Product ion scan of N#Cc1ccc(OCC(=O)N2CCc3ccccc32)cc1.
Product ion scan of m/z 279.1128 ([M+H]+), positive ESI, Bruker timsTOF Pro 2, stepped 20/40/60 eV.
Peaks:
91.055 : 17.2
102.035 : 2.6
117.058 : 10.3
118.066 : 99.6
119.074 : 45.2
132.082 : 30.0
160.077 : 5.4
161.085 : 100.0
279.113 : 43.8
Ion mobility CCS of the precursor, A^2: 171.3
